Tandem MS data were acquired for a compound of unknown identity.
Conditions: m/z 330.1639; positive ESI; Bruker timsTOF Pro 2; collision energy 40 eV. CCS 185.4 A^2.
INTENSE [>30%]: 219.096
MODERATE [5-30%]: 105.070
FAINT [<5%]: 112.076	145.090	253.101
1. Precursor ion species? [M+H]+
2. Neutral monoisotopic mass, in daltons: 329.1562
3. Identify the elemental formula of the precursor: C18H24N3OS+
4. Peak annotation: 219.096 C12H15N2S+; 112.076 C6H10NO+; 105.070 C8H9+
5. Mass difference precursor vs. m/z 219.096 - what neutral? C6H9NO
6. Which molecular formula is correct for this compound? C18H23N3OS
7. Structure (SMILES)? C1(C(=O)Nc2nc(C)c(Cc3ccc(C)cc3)s2)CCC(N)C1
